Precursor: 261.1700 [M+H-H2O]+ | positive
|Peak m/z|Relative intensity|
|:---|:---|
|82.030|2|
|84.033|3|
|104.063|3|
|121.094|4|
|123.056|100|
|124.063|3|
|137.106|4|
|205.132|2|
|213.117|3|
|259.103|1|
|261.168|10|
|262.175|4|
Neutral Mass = 278.1743
Formula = C14H22N4O2
Name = 1,5-dimethyl-N-[2-(2-oxoazepan-1-yl)ethyl]-1H-pyrazole-4-carboxamide
Smiles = Cc1c(C(=O)NCCN2CCCCCC2=O)cnn1C
Instrument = Bruker timsTOF Pro 2
Collision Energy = stepped 20/40/60 eV
Ccs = 160.9
